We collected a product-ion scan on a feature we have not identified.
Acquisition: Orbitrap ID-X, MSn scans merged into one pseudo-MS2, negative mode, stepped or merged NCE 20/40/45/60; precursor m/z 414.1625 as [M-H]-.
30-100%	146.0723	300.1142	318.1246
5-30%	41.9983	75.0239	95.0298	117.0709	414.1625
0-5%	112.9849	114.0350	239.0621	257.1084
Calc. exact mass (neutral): 415.1696. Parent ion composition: C25H21FN3O2-. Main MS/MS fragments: 318.1246 C19H16N3O2-, 300.1142 C19H14N3O-, 146.0723 C8H8N3-, 117.0709 C9H9-, 95.0298 C6H4F-. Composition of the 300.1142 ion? C19H14N3O-. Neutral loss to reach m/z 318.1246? C6H5F. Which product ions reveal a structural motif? 41.9983 = cyanate. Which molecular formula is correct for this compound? C25H22FN3O2. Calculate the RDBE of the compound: 16. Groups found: amide, benzene ring, aryl fluoride. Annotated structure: CC(=NNC(=O)C1CC1c1ccccc1)c1cccc(NC(=O)c2ccccc2F)c1.
